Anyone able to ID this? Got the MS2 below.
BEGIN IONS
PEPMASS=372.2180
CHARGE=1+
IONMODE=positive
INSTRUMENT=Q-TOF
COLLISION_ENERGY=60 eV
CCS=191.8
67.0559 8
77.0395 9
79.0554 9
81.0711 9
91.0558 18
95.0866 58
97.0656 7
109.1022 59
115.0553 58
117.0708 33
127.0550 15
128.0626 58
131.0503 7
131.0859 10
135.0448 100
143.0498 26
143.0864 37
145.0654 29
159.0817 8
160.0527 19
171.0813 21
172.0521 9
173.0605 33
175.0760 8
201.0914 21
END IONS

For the [M+H]+ case the neutral comes to 372.2180 - 1.0073 = 371.2107 Da.
Neutral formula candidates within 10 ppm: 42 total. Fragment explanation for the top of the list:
C22H29NO4 +2.9 ppm, 99%
C20H26FN5O -3.8 ppm, 84%
C16H30N5O3P +5.6 ppm, 83%
C17H27F2N5O2 -6.9 ppm, 82%
C15H26FN7O3 +7.0 ppm, 82%
Second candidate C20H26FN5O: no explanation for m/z 135.0448. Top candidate C22H29NO4: C8H7O2+.
The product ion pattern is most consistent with C22H29NO4 (mass error +2.9 ppm, RDBE 9).
So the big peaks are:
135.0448 C8H7O2+, loss of C14H23NO2
128.0626 C10H8+, loss of C12H22NO4
115.0553 C9H7+, loss of C13H23NO4
109.1022 C8H13+, loss of C14H17NO4
95.0866 C7H11+, loss of C15H19NO4
Output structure O=C(CC1CC2CCC1C2)NCC1(c2ccc3c(c2)OCO3)CCOCC1, formula C22H29NO4.
A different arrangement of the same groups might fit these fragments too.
